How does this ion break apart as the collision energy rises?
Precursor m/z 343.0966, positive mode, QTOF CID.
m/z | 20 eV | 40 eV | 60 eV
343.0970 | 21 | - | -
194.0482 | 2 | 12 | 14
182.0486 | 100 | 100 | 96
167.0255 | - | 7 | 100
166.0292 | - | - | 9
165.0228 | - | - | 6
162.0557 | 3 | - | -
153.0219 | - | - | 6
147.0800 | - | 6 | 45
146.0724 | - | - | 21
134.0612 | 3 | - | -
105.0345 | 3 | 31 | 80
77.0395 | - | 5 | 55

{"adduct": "[M+H]+", "formula": "C17H15ClN4O2", "smiles": "Cn1c(NC(=O)CNC(=O)c2ccccc2)nc2cc(Cl)ccc21"}
